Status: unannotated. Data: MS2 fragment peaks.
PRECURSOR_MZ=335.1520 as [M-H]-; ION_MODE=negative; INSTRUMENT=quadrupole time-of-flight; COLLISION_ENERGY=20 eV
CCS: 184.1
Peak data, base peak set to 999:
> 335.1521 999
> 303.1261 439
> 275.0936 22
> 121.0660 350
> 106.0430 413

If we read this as [M-H]-, the neutral should be 335.1520 + 1.0073 = 336.1593 Da.
Only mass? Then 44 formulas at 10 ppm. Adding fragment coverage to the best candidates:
C19H20N4O2 +1.9 ppm, 100%
C15H25FO7 +2.5 ppm, 100%
C19H28OS2 +3.3 ppm, 100%
C18H24O6 +5.9 ppm, 100%
No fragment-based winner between C19H20N4O2 and C18H24O6; C19H20N4O2 is assigned (+1.9 ppm, RDBE 12).
Major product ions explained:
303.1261 C18H15N4O-, loss of methanol (CH4O)
121.0660 C8H9O-, loss of C11H10N4O
Fragment-to-structure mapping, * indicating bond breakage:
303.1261 *c1ccccc1CC(=O)Nc1cccc(-c2nncn2CC)c1
121.0660 *Cc1ccccc1OC
Answer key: N-[3-(4-ethyl-4H-1,2,4-triazol-3-yl)phenyl]-2-(2-methoxyphenyl)acetamide (C19H20N4O2); SMILES c1ccc(NC(=O)Cc2ccccc2OC)cc1-c1nncn1CC
